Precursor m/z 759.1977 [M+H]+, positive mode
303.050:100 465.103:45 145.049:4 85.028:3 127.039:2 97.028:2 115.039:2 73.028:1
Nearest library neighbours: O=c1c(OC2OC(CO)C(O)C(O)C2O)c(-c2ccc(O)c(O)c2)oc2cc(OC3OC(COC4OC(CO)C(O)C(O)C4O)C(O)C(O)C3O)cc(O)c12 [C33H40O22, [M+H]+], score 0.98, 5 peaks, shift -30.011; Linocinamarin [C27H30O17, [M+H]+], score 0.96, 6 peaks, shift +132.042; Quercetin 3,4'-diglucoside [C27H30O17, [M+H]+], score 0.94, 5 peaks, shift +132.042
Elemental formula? C32H38O21
Label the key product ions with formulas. 465.103 C21H21O12+; 303.050 C15H11O7+; 145.049 C6H9O4+
Identify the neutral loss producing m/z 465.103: C11H18O9
Number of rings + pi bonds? 14
Chemotaxonomic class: Phenylpropanoids and polyketides > Flavonoids > Flavonoid glycosides
Compound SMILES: O(c1c(-c2ccc(O)c(O)c2)oc2cc(O)cc(O)c2c1=O)C1OC(CO)C(O)C(OC2OC(CO)C(O)C(O)C2OC2OCC(O)C(O)C2O)C1O
Instrument: Orbitrap ID-X
Energy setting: NCE 20%
